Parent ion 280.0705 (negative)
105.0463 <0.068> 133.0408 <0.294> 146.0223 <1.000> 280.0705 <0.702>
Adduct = [M-H]-
Formula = C13H10F3N3O
Fragments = 146.0223 C6H3F3N-; 133.0408 C7H5N2O-; 105.0463 C6H5N2-
Smiles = O=C(NCc1ccccn1)c1ccc(C(F)(F)F)nc1
Instrument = Bruker timsTOF Pro 2
Collision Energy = 20 eV
Ccs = 159.7
